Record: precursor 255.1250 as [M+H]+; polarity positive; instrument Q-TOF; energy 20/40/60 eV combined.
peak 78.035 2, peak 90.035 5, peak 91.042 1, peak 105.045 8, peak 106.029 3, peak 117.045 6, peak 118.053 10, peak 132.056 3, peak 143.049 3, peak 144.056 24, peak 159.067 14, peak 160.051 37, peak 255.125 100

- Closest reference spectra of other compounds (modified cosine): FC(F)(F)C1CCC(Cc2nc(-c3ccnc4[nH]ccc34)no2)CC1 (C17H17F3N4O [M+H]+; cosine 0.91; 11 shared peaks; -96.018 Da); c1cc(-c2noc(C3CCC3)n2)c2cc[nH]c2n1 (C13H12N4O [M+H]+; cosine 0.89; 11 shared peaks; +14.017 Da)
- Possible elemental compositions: C14H14N4O (+3.8 ppm), C9H20FN2O3P (-7.2 ppm), C11H20F2O2S (+9.9 ppm); 18 CHNOPSFCl formulas within 10 ppm
- Elemental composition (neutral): C14H14N4O
- Ring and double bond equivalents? 10
- What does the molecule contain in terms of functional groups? benzene ring, imidazole
- Canonical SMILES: c1nc2cc(-c3noc(C4CCCC4)n3)ccc2[nH]1
